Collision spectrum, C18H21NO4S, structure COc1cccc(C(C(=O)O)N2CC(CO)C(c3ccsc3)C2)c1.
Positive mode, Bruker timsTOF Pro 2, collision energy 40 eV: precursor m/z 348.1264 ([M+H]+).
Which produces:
94.0420(0.12) C6H6O+
109.0653(1.00) C7H9O+
137.0602(0.28) C8H9O2+
148.0764(0.14) C9H10NO+
165.0551(0.68) C9H9O3+
166.0632(0.09)
184.0796(0.25) C9H14NOS+
302.1218(0.18) C17H20NO2S+
Collision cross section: 182.9
